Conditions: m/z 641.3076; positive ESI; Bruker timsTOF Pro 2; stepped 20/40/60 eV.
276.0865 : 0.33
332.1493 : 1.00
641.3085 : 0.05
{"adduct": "[2M+Na]+", "neutral_mass": "309.1590", "formula": "C17H19N5O", "fragments": "332.1493 C17H19N5NaO+, 276.0865 C13H11N5NaO+", "smiles": "Cc1nccc(C(=O)Nc2nc3ccccc3n2C(C)(C)C)n1"}
